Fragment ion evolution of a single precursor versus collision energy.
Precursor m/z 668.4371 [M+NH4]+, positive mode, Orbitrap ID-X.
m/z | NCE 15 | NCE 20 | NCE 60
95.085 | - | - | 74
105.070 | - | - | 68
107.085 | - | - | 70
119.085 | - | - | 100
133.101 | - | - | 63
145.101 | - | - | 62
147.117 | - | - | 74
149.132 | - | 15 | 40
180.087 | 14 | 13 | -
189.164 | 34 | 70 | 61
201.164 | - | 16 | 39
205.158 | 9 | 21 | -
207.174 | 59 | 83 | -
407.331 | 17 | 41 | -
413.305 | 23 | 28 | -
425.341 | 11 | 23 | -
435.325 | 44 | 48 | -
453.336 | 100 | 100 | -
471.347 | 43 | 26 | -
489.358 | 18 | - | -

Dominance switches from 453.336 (C30H45O3+) to 119.085 (C9H11+) across the collision energy range.
Fragments	489.358 C30H49O5+; 471.347 C30H47O4+; 453.336 C30H45O3+; 435.325 C30H43O2+; 425.341 C29H45O2+; 413.305 C27H41O3+; 407.331 C29H43O+; 207.174 C14H23O+
Formula	C36H58O10
Class	Prenol lipids / Terpene glycosides
Np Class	Terpenoids; Triterpenoids
Smiles	C1C=C2C3C(C(=O)OC4OC(CO)C(O)C(O)C4O)(CCC(C)C3(C)O)CCC2(C)C2(C)CCC3C(C)(CO)C(O)CCC3(C)C12
Name	Pedunculoside
Main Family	Aquifoliaceae
